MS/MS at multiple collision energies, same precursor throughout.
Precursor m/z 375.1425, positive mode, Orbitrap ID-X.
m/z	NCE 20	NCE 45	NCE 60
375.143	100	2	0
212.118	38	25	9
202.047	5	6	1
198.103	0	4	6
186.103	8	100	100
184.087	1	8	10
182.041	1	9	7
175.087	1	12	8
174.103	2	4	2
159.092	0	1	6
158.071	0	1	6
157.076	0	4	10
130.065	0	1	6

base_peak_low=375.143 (C19H18F3N4O+); base_peak_high=186.103 (C11H12N3+)
By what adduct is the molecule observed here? [M+H]+
Which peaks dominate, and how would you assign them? 212.118 C13H14N3+, 186.103 C11H12N3+, 184.087 C11H10N3+, 157.076 C10H9N2+
Top-ranked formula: C19H17F3N4O
Predicted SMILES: N#Cc1cc2c(nc1N1CC(Oc3ccnc(C(F)(F)F)c3)C1)CCCC2
